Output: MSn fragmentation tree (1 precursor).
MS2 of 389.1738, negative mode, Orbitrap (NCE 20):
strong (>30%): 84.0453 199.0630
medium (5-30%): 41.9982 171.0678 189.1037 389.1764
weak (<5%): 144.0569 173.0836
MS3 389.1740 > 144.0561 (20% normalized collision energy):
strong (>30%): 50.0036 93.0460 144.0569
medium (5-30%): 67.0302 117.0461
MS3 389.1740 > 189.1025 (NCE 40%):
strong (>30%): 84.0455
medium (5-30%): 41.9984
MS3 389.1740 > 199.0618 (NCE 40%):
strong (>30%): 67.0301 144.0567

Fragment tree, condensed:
C21H21N6O2- -(C13H15N3O2)-> C8H6N3-
C21H21N6O2- -(C10H8N4O)-> C11H13N2O-
C21H21N6O2- -(C11H14N2O)-> C10H7N4O-
ADDUCT	[M-H]-
FORMULA	C21H22N6O2
SMILES	O=C(NCc1ccc(-n2ccnc2)nc1)Nc1ccc(CN2CCCC2=O)cc1
